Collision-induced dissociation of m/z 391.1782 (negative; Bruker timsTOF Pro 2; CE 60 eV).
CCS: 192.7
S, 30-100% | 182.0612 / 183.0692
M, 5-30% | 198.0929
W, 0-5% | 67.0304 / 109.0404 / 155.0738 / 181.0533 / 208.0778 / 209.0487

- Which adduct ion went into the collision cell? [M-H]-
- State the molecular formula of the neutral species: C22H24N4O3
- What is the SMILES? COc1cccc(Nc2ccccc2C(=O)N2CCOC(Cn3cccn3)C2)c1
